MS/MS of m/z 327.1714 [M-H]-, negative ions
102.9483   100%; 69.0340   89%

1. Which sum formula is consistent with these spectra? C19H24N2O3
2. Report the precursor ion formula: C19H23N2O3-
3. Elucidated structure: Cc1noc(C)c1CC(=O)NCC1(c2ccccc2)CCOCC1
4. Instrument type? Orbitrap ID-X
5. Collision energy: NCE 60
